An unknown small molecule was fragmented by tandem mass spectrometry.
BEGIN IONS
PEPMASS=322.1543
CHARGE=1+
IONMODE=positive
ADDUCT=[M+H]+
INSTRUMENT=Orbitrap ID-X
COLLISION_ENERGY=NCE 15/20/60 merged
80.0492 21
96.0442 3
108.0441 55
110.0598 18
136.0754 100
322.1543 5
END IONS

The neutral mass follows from [M+H]+ as 322.1543 - 1.0073 = 321.1470 Da.
For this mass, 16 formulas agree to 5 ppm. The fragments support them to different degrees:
C11H23N5O4S -0.2 ppm, 100%
C9H17F2N9O2 -0.9 ppm, 100%
C14H19F4N3O +1.9 ppm, 100%
C19H19N3O2 -2.2 ppm, 100%
Fragment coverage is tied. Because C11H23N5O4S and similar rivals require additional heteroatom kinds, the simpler C19H19N3O2 is chosen (-2.2 ppm; RDBE 12).
Fragment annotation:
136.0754 C8H10NO+, loss of C11H10N2O
110.0598 C6H8NO+, loss of C13H12N2O
108.0441 C6H6NO+, loss of C13H14N2O
80.0492 C5H6N+, loss of C14H14N2O2
Likely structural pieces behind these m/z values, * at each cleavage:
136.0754 *Cc1cccnc1OCC
80.0492 *c1cccnc1*
The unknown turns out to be N-[(2-ETHOXYPYRIDIN-3-YL)METHYL]-N-METHYLQUINOLINE-2-CARBOXAMIDE; its formula is C19H19N3O2 and its SMILES is CCOc1ncccc1CN(C)C(=O)c1ccc2ccccc2n1.
